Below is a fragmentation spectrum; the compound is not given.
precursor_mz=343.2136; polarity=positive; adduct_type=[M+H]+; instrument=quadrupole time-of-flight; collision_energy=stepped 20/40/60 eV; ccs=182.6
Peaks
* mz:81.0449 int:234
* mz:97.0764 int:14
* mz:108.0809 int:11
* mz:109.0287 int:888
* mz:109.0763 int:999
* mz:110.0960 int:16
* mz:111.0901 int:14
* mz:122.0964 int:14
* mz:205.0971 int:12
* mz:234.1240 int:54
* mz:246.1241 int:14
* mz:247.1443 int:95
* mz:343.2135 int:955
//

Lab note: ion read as [M+H]+, so M = 343.2136 - 1.0073 = 342.2063 Da.
formula_candidates=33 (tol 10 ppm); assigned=C19H26N4O2; error=+2.2 ppm; rdbe=9
Explaining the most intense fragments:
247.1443 C14H19N2O2+, loss of C5H8N2
234.1240 C12H16N3O2+, loss of C7H11N
109.0763 C6H9N2+, loss of C13H18N2O2
109.0287 C6H5O2+, loss of C13H22N4
81.0449 C4H5N2+, loss of C15H22N2O2
Structural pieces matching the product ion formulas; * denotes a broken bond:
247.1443 *CN(C(=O)c1ccoc1C)C1CC12CCNCC2
234.1240 *N(Cc1nccn1CC)C(=O)c1ccoc1C
109.0763 *Cc1nccn1CC
109.0287 *C(=O)c1ccoc1C
With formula C19H26N4O2, the structure that explains the spectrum is CCn1ccnc1CN(C(=O)c1ccoc1C)C1CC12CCNCC2.
